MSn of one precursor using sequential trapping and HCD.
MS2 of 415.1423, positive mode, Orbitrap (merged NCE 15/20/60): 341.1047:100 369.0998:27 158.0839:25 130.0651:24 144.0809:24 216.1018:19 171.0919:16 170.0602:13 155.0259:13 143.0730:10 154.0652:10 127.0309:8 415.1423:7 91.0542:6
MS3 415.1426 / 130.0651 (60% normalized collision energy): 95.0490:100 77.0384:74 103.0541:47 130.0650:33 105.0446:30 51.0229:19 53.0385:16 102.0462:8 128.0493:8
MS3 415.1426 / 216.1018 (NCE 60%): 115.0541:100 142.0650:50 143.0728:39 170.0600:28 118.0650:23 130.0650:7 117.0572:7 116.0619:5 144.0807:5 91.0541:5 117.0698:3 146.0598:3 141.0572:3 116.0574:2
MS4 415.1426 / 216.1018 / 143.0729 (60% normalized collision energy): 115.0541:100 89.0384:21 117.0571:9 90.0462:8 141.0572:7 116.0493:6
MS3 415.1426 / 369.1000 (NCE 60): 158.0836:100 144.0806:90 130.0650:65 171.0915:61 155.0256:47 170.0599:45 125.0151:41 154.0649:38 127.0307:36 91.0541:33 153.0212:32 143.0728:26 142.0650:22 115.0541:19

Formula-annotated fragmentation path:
C22H24ClN2O4+, minus C13H16ClNO4 gives C9H8N+
C22H24ClN2O4+, minus C9H10ClNO2 gives C13H14NO2+, minus C3H5O2 gives C10H9N+
C22H24ClN2O4+, minus C2H6O gives C20H18ClN2O3+
{"adduct": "[M+H]+", "formula": "C22H23ClN2O4", "smiles": "CCOC(=O)C(Cc1c[nH]c2ccccc12)NC(=O)COc1ccc(Cl)c(C)c1"}
